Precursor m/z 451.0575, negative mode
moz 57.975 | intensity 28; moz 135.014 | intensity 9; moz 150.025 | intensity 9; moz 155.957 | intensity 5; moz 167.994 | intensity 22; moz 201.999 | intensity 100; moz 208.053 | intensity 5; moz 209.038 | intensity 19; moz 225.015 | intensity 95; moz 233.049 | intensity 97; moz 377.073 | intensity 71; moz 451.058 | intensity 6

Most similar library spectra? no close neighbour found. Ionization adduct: [M-H]-. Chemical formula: C18H20N4O4S3. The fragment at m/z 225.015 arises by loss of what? C9H10N2O3S. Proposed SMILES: CCOC(=O)Cc1csc(NC(=O)CSc2nc3sc(C)c(C)c3c(=O)n2C)n1. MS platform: Orbitrap ID-X. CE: stepped or merged NCE 20/30/60.
